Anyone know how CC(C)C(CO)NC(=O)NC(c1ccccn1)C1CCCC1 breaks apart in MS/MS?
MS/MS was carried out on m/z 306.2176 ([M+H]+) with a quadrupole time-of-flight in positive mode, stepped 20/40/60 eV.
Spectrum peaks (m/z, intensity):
[93.0579, 24] "C6H7N+"
[94.0657, 13] "C6H8N+"
[106.0659, 11] "C7H8N+"
[118.0654, 6] "C8H8N+"
[132.0815, 7] "C9H10N+"
[160.1129, 100] "C11H14N+"
[177.1394, 51] "C11H17N2+"
[203.1186, 41] "C12H15N2O+"
Ion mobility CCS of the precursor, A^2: 175.1
